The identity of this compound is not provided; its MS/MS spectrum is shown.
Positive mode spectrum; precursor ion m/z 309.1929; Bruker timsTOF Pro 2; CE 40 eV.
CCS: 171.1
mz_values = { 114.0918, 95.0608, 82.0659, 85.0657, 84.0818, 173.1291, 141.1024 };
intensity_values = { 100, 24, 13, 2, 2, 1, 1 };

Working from [M+H]+: M = 309.1929 - 1.0073 = 308.1856 Da.
Of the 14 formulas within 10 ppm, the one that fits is C15H24N4O3 (+2.5 ppm, RDBE 6).
Sub-formulas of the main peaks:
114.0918 C6H12NO+, loss of C9H13N3O2
95.0608 C5H7N2+, loss of C10H18N2O3
82.0659 C5H8N+, loss of C10H17N3O3
Which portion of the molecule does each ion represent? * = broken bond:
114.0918 *N1CCCC1(*)COC
95.0608 *Cc1cnn(C)c1
Best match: CNC(=O)C1(COC)CCCN1C(=O)CCc1cnn(C)c1 [C15H24N4O3]
